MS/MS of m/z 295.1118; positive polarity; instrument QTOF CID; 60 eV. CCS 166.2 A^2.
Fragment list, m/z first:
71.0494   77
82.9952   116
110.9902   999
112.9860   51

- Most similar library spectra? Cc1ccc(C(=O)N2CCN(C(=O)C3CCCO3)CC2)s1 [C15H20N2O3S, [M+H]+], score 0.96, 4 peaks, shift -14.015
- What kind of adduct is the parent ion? [M+H]+
- Formula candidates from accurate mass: C9H13F3N6O2 (-2.3 ppm), C14H18N2O3S (+2.4 ppm), C12H15FN6S (-6.0 ppm); 38 CHNOPSFCl formulas within 10 ppm
- Formula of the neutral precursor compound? C14H18N2O3S
- Fragment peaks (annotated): 110.9902 C5H3OS+, 82.9952 C4H3S+, 71.0494 C4H7O+
- Sum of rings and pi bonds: 7
- Structure, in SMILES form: O=C(c1cccs1)N1CCN(C(=O)C2CCCO2)CC1
